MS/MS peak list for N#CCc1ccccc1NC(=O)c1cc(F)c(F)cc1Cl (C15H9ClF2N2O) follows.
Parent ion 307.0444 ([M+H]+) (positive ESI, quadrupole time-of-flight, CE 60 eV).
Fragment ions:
{"mzs": [96.984,112.012,146.981,174.981], "intensities": [36,28,100,46], "annotation": ["","C6H2F2+","C6H2ClF2+",""]}
CCS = 162.0
